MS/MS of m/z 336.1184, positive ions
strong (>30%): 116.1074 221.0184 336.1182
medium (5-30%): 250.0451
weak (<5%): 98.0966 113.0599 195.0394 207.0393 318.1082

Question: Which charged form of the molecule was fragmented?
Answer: [M+H]+
Question: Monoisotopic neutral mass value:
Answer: 335.1104
Question: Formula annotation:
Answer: C16H18FN3O2S
Question: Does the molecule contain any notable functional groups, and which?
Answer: alcohol; urea; benzene ring; thiazole; aryl fluoride
Question: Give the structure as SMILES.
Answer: CC(C)(O)C1CN(C(=O)Nc2ncc(-c3ccccc3F)s2)C1
Question: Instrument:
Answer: Bruker timsTOF Pro 2
Question: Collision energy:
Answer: 20 eV
Question: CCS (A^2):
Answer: 182.7
